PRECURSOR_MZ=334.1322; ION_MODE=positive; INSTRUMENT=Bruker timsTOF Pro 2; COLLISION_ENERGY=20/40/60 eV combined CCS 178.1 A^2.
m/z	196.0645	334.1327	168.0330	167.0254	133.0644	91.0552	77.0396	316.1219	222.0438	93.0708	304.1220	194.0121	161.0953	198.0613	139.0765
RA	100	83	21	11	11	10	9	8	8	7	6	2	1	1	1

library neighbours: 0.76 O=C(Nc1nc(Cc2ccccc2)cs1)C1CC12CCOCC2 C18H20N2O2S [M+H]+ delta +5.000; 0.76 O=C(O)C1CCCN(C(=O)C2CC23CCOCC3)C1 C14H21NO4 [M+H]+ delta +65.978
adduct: [M+H]+
formula: C17H20ClN3O2
diagnostic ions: 77.0396 = phenyl
smiles: CCn1c(NC(=O)C2CC23CCOCC3)nc2cc(Cl)ccc21
